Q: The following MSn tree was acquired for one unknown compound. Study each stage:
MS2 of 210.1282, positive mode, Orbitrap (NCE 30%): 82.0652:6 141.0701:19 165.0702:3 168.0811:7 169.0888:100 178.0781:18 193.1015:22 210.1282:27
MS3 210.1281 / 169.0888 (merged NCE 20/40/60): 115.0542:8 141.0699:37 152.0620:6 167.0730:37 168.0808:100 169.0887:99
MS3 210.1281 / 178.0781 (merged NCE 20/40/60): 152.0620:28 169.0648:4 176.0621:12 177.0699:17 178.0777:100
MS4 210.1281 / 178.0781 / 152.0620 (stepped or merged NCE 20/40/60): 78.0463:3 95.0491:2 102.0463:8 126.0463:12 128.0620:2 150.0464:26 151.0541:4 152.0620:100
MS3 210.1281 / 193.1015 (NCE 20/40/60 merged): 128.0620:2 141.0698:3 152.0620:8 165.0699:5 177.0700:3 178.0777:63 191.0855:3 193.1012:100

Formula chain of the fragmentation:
C15H16N+, minus C3H5 gives C12H11N+
C15H16N+, minus CH6N gives C14H10+, minus C2H2 gives C12H8+
C15H16N+, minus H3N gives C15H13+
Which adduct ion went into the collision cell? [M+H]+
Molecular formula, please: C15H15N
Translate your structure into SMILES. c1ccc2cc(C34CNCC3C4)ccc2c1
Record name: Centanafadine
